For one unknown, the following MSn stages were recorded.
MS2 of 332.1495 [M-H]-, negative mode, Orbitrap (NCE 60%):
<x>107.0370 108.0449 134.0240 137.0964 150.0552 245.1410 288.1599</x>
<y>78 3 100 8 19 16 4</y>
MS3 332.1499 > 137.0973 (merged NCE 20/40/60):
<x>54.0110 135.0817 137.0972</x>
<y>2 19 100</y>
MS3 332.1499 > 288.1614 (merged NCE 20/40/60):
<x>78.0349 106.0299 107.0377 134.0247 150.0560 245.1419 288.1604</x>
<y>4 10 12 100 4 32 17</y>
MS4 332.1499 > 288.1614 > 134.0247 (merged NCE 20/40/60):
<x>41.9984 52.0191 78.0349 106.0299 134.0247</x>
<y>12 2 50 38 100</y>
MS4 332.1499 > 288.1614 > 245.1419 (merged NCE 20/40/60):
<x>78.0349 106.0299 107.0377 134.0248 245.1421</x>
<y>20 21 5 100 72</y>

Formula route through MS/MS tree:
C18H22NO5- -(C9H9NO4)-> C9H13O-
C18H22NO5- -(CO2)-> C17H22NO3- -(C10H18O)-> C7H4NO2-
C18H22NO5- -(CO2)-> C17H22NO3- -(C2H3O)-> C15H19NO2-
Question: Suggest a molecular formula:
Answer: C18H23NO5
Question: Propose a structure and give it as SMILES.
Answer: CC(=O)Oc1ccc(NC(=O)CCC2CCCCC2)c(C(=O)O)c1
